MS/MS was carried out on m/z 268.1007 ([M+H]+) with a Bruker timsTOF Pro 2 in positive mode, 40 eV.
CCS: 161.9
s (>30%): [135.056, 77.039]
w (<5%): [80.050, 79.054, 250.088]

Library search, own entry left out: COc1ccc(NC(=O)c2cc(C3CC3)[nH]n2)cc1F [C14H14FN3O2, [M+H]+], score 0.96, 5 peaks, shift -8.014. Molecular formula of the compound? C11H11F2N5O. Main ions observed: 135.056 C7H7N2O+. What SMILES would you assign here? O=C(Nc1cnn(C(F)F)c1)c1cc(C2CC2)[nH]n1. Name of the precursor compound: 5-cyclopropyl-N-[1-(difluoromethyl)-1H-pyrazol-4-yl]-1H-pyrazole-3-carboxamide.
